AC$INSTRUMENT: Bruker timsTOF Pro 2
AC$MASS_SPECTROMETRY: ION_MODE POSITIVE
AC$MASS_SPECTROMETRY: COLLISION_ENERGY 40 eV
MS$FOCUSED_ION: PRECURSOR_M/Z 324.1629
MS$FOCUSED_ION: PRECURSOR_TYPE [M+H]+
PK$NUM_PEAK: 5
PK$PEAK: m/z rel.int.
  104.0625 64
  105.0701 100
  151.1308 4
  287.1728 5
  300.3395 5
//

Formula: C17H25NO3S
Groups: amide, sulfone, benzene ring
Smiles: CS(=O)(=O)Cc1cccc(CNC(=O)CC2CCCCC2)c1
